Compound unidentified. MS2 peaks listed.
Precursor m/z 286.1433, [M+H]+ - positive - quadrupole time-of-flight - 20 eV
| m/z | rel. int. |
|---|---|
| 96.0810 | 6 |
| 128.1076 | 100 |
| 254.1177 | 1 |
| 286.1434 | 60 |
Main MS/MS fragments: 128.1076 C7H14NO+, 96.0810 C6H10N+. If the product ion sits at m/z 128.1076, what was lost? C5H7ClN4. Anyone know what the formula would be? C12H20ClN5O. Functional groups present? methoxy; tertiary amine; pyrrolidine; pyrimidine; aryl chloride. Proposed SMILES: COC1CC(CN(C)c2ncnc(N)c2Cl)N(C)C1.
